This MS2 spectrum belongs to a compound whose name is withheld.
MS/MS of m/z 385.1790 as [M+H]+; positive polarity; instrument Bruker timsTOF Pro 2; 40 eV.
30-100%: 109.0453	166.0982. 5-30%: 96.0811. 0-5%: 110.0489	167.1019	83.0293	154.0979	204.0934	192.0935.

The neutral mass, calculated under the [M+H]+ assumption, is 385.1790 - 1.0073 = 384.1717 Da.
The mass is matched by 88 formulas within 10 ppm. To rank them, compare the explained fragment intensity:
C16H22F2N6O3 -1.1 ppm, 100%
C10H23F2N10O2P +1.6 ppm, 100%
C14H22ClFN10 +4.1 ppm, 100%
C19H21FN6O2 +1.9 ppm, 98%
Coverage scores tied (C19H21FN6O2, C16H22F2N6O3); formula set to C19H21FN6O2 (+1.9 ppm, RDBE 12).
Peak-by-peak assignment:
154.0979 C7H12N3O+, loss of C12H10FN3O
109.0453 C7H6F+, loss of C12H16N6O2; fluorobenzyl
Likely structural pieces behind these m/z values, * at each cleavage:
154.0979 *n1nc2n(c1=O)CCCCC2
109.0453 *Cc1ccc(F)cc1
Conclusion: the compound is C1CCCn2c(nn(CC(=O)Nc3ccnn3Cc3ccc(F)cc3)c2=O)C1, formula C19H21FN6O2.
